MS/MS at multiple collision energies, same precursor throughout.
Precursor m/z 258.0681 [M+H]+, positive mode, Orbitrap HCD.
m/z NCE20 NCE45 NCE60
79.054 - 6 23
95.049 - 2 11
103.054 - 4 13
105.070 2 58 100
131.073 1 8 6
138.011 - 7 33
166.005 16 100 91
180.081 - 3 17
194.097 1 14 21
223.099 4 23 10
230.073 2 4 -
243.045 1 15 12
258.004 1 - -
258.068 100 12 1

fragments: 243.045 C14H10ClNO+; 223.099 C15H13NO+; 194.097 C14H12N+; 180.081 C13H10N+; 166.005 C8H5ClNO+; 138.011 C7H5ClN+; 103.054 C8H7+; 79.054 C6H7+
formula: C15H12ClNO
smiles: Cc1ccc(C2=Nc3ccc(Cl)cc3OC2)cc1
